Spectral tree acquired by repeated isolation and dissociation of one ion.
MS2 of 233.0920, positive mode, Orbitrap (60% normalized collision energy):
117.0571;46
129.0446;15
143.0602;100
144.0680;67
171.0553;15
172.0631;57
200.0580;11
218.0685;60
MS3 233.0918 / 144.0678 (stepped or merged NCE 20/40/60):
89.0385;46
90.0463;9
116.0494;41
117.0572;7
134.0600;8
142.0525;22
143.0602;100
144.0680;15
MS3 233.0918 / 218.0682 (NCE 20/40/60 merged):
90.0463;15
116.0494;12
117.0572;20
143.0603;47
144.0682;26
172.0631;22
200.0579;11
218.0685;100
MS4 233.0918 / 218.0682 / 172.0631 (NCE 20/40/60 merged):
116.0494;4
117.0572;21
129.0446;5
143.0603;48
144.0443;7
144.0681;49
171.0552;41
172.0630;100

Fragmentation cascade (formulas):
C12H13N2O3+, minus C3H5O3 gives C9H8N2+
C12H13N2O3+, minus CH3 gives C11H10N2O3+, minus CH2O2 gives C10H8N2O+
Ion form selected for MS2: [M+H]+. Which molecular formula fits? C12H12N2O3. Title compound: 1-(2-methoxy-5-methylphenyl)-1H-imidazole-4-carboxylic acid. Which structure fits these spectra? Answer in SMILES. COc1ccc(C)cc1-n1cnc(C(=O)O)c1.
